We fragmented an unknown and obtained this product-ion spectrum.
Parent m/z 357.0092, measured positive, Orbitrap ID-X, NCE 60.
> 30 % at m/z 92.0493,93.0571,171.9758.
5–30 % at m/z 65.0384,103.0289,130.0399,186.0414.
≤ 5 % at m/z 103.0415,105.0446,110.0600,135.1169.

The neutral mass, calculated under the [M+H]+ assumption, is 357.0092 - 1.0073 = 356.0019 Da.
Allowing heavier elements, C14H9BrN6O fits at -0.6 ppm (RDBE 13).
Taking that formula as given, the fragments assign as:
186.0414 C8H4N5O+, loss of C6H6BrN
171.9758 C6H7BrN+, loss of C8H3N5O
103.0415 C7H5N+, loss of C7H5BrN5O
103.0289 C6H3N2+, loss of C8H7BrN4O
93.0571 C6H7N+, loss of C8H3BrN5O
92.0493 C6H6N+, loss of C8H4BrN5O
Fragment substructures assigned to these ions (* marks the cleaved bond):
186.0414 *C(=O)Nc1ccc(C#N)c2n[nH]nc12
171.9758 *Nc1ccccc1Br
93.0571 *Nc1ccccc1*
92.0493 *Nc1ccccc1*
The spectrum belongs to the C14H9BrN6O compound N#Cc1ccc(NC(=O)Nc2ccccc2Br)c2n[nH]nc12.
Name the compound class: N-phenylureas
